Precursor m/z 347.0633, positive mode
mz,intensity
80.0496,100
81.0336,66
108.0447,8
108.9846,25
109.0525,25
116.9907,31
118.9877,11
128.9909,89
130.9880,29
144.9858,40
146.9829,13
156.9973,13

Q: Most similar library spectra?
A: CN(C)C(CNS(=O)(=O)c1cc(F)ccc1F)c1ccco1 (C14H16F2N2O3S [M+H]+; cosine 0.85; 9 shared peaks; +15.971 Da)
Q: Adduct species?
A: [M+H]+
Q: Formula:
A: C14H16ClFN2O3S
Q: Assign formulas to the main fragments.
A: 128.9909 C6H3ClF+; 108.0447 C6H6NO+; 81.0336 C5H5O+; 80.0496 C5H6N+
Q: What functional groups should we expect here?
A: tertiary amine, sulfonamide, benzene ring, furan, aryl fluoride, aryl chloride
Q: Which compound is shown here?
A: 4-chloro-N-[2-(dimethylamino)-2-(furan-2-yl)ethyl]-2-fluorobenzene-1-sulfonamide
Q: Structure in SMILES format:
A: CN(C)C(CNS(=O)(=O)c1ccc(Cl)cc1F)c1ccco1
Q: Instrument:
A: Bruker timsTOF Pro 2
Q: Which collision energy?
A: 60 eV
Q: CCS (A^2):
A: 172.9
